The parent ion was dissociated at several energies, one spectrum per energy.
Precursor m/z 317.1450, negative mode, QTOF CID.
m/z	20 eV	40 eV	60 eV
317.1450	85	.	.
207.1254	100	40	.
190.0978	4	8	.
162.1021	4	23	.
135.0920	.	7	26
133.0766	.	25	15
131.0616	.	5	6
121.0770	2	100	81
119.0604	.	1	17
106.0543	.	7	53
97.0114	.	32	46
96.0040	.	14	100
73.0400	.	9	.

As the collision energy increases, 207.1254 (C10H15N4O-) gives way to 96.0040 (C5H4S-) as the dominant ion.
- Precursor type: [M-H]-
- What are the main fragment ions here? 207.1254 C10H15N4O-, 162.1021 C9H12N3-, 135.0920 C8H11N2-, 133.0766 C8H9N2-, 121.0770 C7H9N2-, 119.0604 C7H7N2-, 106.0543 C6H6N2-, 97.0114 C5H5S-
- Formula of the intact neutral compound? C16H22N4OS
- Structure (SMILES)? O=C(CN1CCCC(c2ccn[nH]2)C1)NCCc1cccs1
